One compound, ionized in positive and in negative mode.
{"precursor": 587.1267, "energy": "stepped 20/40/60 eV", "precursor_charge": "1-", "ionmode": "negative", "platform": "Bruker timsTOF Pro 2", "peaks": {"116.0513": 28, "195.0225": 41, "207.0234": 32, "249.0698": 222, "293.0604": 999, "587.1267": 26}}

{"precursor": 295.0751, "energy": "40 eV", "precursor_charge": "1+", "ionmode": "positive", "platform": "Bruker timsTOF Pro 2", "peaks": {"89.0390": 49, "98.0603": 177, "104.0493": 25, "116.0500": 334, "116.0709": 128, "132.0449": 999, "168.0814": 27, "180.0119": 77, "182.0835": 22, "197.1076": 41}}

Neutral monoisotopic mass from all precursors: 294.0670 from 587.1267 as [2M-H]-; 294.0678 from 295.0751 as [M+H]+.
- Which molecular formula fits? C13H14N2O4S
- Annotate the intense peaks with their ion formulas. from the [2M-H]- precursor, 293.0604 C13H13N2O4S-, 207.0234 C9H7N2O2S-, 195.0225 C8H7N2O2S-
- Compound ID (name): 1-(1H-indole-3-sulfonyl)pyrrolidine-3-carboxylic acid
- 2D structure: O=C(O)C1CCN(S(=O)(=O)c2c[nH]c3ccccc23)C1
